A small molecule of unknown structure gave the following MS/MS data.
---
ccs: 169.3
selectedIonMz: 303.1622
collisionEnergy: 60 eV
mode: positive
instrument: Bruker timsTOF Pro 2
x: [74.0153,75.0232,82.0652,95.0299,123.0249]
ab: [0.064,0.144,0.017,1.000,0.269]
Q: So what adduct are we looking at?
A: [M+H]+
Q: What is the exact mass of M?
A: 302.1543
Q: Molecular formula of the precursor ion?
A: C16H20FN4O+
Q: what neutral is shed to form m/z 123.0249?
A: C9H16N4
Q: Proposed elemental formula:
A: C16H19FN4O
Q: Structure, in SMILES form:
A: CCn1cnnc1C1CCN(C(=O)c2cccc(F)c2)CC1
